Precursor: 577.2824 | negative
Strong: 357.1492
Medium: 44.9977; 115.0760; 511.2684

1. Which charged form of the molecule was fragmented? [M+HCOO]-
2. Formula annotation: C30H41FO7
3. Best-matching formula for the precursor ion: C31H42FO9-
4. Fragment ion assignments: 511.2684 C30H39O7-, 115.0760 C6H11O2-, 44.9977 CHO2-
5. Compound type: Pregnane steroids
6. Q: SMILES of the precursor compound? CC(C)(C)CC(=O)OCC(=O)C12OC(C)(C)OC1CC1C3CCC4=CC(=O)C=CC4(C)C3(F)C(O)CC12C
7. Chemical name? Triamcinolone hexacetonide
8. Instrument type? Orbitrap ID-X
9. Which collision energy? 30% (normalized)
